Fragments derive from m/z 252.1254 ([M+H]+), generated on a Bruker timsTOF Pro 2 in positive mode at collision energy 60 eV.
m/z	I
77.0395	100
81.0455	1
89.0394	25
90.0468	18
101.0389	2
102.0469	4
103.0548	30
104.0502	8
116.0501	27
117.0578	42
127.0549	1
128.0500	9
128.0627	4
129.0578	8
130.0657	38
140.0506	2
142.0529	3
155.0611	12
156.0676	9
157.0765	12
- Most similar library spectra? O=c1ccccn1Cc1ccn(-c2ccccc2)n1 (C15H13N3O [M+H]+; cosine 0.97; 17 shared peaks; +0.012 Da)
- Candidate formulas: C11H22FNS2 (+1.4 ppm), C10H21NO4S (-4.0 ppm), C14H13N5 (+4.1 ppm), C11H17N5S (-9.3 ppm), C13H17NO4 (+9.4 ppm); 11 CHNOPSFCl formulas within 10 ppm
- Give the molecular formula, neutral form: C14H13N5
- SMILES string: c1ccc(-n2ccc(CNc3cnccn3)n2)cc1
